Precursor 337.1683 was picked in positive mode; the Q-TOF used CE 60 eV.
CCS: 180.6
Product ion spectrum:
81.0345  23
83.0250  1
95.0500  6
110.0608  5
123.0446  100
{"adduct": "[M+H]+", "neutral_mass": "336.1598", "candidate_formulas": "C9H21FN10OS (+1.7 ppm), C16H21FN4O3 (+3.7 ppm), C13H26Cl2N6 (+4.2 ppm), C9H18F2N10O2 (+8.3 ppm), C15H26ClF5 (-9.8 ppm); 43 CHNOPSFCl formulas within 10 ppm", "formula": "C16H21FN4O3", "smiles": "c1(N2CC(F)CC2CN(C)C(=O)c2cc(C)oc2C)nnc(C)o1"}
